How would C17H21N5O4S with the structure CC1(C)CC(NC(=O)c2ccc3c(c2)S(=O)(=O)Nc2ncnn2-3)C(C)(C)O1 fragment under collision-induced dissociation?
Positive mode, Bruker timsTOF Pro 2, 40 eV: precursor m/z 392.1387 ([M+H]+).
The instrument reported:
Big peaks, >30%: 249.0080 | Mid-size peaks, 5-30%: 109.1016 126.1280 248.0246 | Small peaks, <5%: 266.0346 318.0677 130.0404 157.0527
CCS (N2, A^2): 196.9
